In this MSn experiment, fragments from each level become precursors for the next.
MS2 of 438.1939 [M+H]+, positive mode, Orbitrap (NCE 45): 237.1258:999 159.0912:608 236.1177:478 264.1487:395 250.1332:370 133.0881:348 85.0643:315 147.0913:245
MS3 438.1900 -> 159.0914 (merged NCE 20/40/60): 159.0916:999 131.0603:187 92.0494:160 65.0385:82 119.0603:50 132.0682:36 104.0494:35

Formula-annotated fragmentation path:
C23H28N5O2S+ -(C13H17N3O2S)-> C10H11N2+
FORMULA: C23H27N5O2S
CLASS: Benzenoids > Benzene and substituted derivatives > Sulfanilides
NAME: 1-ETHYL-N-{3-[2-(1-PROPYL-1H-1,3-BENZODIAZOL-2-YL)ETHYL]PHENYL}-1H-PYRAZOLE-4-SULFONAMIDE
SMILES: CCCn1c(CCc2cccc(NS(=O)(=O)c3cnn(CC)c3)c2)nc2ccccc21
